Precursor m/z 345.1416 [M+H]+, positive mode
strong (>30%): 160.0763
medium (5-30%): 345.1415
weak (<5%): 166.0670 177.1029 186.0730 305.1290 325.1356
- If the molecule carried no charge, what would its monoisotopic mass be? 344.1336
- Best-fit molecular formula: C19H18F2N2O2
- MS2 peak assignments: 325.1356 C19H18FN2O2+, 186.0730 C9H10F2NO+
- Annotated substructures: amide, benzene ring
- Structure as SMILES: Cc1cccc2oc(CCNC(=O)Cc3cccc(C(F)F)c3)nc12
- Title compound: 2-[3-(difluoromethyl)phenyl]-N-[2-(4-methyl-1,3-benzoxazol-2-yl)ethyl]acetamide
- Instrument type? Bruker timsTOF Pro 2
- Collision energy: 20 eV
- CCS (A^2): 176.0
